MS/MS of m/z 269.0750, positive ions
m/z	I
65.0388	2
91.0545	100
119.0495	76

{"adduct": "[M+H]+", "candidate_formulas": "C15H12N2OS (+2.6 ppm), C14H17ClOS (-4.3 ppm), C9H14ClF5O (+8.9 ppm); 33 CHNOPSFCl formulas within 10 ppm", "formula": "C15H12N2OS", "fragments": "119.0495 C8H7O+; 91.0545 C7H7+", "rdbe": "11", "smiles": "C(=O)(Nc1nc2ccccc2s1)c1cccc(C)c1", "name": "N-(1,3-benzothiazol-2-yl)-3-methylbenzamide", "instrument": "Bruker timsTOF Pro 2", "collision_energy": "40 eV", "ccs": "161.6"}
